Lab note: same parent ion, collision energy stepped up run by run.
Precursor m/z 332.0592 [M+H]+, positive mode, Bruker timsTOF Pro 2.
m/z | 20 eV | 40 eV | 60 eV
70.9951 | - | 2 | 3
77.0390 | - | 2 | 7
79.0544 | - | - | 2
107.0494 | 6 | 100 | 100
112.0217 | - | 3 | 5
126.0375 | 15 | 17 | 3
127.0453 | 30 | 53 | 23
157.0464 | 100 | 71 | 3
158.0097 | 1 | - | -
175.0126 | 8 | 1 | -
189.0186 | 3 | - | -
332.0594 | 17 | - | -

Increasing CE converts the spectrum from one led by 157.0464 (C8H7F2O+) to one led by 107.0494 (C7H7O+).
Question: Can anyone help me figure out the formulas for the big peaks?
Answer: 157.0464 C8H7F2O+, 127.0453 C6H9NS+, 126.0375 C6H8NS+, 107.0494 C7H7O+
Question: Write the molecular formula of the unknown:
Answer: C14H15F2NO2S2
Question: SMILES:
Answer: CCc1nc(CS(=O)Cc2ccc(OC(F)F)cc2)cs1
